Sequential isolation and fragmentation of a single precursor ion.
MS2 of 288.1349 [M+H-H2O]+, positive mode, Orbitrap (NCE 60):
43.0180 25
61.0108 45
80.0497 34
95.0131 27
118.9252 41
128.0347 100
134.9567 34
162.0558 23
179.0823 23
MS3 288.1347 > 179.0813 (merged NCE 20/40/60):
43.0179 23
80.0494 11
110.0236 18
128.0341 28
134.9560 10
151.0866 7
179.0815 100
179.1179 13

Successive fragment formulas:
C15H18N3O3+ -(C6H7NO)-> C9H11N2O2+
{"formula": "C15H19N3O4", "smiles": "Cc1cc(C(=O)N2CCN(CC(O)c3ccco3)CC2)no1"}
